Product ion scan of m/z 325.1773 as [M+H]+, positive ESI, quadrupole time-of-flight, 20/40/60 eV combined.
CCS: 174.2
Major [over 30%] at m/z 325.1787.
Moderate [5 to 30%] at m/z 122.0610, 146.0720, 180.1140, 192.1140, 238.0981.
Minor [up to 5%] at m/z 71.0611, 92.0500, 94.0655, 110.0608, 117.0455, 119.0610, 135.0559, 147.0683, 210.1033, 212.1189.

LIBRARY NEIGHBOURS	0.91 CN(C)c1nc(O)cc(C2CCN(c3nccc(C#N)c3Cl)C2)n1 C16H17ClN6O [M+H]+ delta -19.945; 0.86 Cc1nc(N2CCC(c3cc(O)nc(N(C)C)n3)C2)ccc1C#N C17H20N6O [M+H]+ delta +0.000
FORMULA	C17H20N6O
FRAGMENTS	238.0981 C14H12N3O+; 192.1140 C10H14N3O+; 180.1140 C9H14N3O+; 146.0720 C8H8N3+; 117.0455 C7H5N2+
RDBE	11
SMILES	Cc1ccnc(N2CCC(c3cc(O)nc(N(C)C)n3)C2)c1C#N
